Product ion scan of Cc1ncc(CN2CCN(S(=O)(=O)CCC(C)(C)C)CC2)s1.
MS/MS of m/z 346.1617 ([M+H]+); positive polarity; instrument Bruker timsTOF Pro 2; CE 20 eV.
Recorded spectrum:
MAJOR (over 30%): 112.022 [C5H6NS+], 346.162 [C15H28N3O2S2+]
MODERATE (5 to 30%): 114.038 [C5H8NS+], 233.133 [C10H21N2O2S+], 235.148 [C10H23N2O2S+]
MINOR (up to 5%): 247.149 [C11H23N2O2S+]
